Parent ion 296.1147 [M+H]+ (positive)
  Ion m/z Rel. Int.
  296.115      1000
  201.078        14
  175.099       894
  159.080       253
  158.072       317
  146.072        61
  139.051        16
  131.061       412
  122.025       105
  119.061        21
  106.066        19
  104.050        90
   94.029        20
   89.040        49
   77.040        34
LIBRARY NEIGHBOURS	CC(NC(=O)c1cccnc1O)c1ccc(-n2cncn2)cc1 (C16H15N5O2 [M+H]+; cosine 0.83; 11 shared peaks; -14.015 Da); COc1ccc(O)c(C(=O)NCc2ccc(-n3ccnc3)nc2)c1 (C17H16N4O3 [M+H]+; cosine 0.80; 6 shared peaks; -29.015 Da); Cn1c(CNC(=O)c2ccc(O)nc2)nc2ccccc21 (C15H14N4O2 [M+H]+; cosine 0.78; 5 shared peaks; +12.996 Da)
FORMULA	C15H13N5O2
FRAGMENTS	175.099 C9H11N4+; 158.072 C9H8N3+; 122.025 C6H4NO2+
SMILES	c1cnc(O)c(C(=O)NCc2ccc(-n3cncn3)cc2)c1
INSTRUMENT	Bruker timsTOF Pro 2
COLLISION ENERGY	20/40/60 eV combined
CCS	181.1
